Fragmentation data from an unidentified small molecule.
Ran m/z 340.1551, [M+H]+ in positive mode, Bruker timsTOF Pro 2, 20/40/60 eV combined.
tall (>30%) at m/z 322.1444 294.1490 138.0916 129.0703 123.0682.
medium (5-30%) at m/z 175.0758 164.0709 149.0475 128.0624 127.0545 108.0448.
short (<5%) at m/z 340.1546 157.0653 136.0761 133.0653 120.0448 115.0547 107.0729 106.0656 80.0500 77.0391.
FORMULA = C20H21NO4
NAME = 2-{[(2-methoxyphenyl)(methyl)carbamoyl]methyl}-2,3-dihydro-1H-indene-2-carboxylic acid
SMILES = COc1ccccc1N(C)C(=O)CC1(C(=O)O)Cc2ccccc2C1
